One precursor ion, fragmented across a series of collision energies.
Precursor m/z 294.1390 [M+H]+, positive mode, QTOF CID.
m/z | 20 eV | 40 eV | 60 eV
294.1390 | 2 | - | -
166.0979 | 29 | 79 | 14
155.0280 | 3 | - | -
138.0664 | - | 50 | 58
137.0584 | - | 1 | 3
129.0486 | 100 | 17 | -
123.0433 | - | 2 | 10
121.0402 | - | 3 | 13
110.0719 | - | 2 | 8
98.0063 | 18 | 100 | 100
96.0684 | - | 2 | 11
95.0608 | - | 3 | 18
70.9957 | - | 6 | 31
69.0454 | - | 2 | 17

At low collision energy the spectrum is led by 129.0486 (C5H9N2S+); at high energy, 98.0063 (C4H4NS+) takes over.
FRAGMENTS: 166.0979 C8H12N3O+, 138.0664 C6H8N3O+, 129.0486 C5H9N2S+, 121.0402 C6H5N2O+, 98.0063 C4H4NS+, 96.0684 C5H8N2+, 95.0608 C5H7N2+, 69.0454 C3H5N2+
FORMULA: C13H19N5OS
SMILES: CCn1nc(C)c(NC(=O)N(C)Cc2cscn2)c1C
NAME: 3-(1-ethyl-3,5-dimethyl-1H-pyrazol-4-yl)-1-methyl-1-[(1,3-thiazol-4-yl)methyl]urea
